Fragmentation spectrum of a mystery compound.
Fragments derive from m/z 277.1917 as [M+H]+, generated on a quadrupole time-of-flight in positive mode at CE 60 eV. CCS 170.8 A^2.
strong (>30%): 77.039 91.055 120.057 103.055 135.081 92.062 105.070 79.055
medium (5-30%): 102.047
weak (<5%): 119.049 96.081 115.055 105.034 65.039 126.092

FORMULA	C16H24N2O2
SMILES	C(C(N)=O)C1CCCN(Cc2ccc(C)c(OC)c2)C1
